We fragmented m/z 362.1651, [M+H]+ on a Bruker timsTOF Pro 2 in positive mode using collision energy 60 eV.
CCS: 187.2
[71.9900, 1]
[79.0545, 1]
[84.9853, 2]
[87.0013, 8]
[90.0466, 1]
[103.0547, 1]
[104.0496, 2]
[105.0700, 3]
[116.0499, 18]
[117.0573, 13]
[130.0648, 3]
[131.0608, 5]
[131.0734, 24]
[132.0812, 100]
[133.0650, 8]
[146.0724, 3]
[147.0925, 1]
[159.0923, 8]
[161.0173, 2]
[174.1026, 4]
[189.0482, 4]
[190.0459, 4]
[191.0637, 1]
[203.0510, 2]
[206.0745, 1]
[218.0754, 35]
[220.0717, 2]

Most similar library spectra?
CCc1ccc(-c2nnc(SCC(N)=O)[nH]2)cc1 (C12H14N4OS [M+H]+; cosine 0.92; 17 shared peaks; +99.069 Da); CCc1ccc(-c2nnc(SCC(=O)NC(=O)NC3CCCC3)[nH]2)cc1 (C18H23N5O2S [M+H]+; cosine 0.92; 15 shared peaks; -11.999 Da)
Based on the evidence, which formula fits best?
C17H23N5O2S
Precursor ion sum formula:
C17H24N5O2S+
Major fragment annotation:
218.0754 C11H12N3S+; 189.0482 C10H9N2S+; 174.1026 C10H12N3+; 146.0724 C8H8N3+
Connectivity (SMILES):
CCc1ccc(-c2nc(SCC(=O)NCC(=O)NC(C)C)n[nH]2)cc1
